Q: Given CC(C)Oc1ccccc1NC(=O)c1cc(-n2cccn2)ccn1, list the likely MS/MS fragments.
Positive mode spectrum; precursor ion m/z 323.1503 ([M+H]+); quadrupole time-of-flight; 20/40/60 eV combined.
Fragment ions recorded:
strong (>30%): 144.0562 [C8H6N3+] 263.0933 [C15H11N4O+] 281.1041 [C15H13N4O2+]
medium (5-30%): 69.0451 [C3H5N2+] 76.0184 [C5H2N+] 117.0452 172.0512 [C9H6N3O+] 196.0635 [C12H8N2O+] 323.1508 [C18H19N4O2+]
weak (<5%): 90.0340 [C6H4N+] 235.0870 [C15H11N2O+] 236.0829 305.1403 [C18H17N4O+]
Ion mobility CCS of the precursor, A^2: 176.4
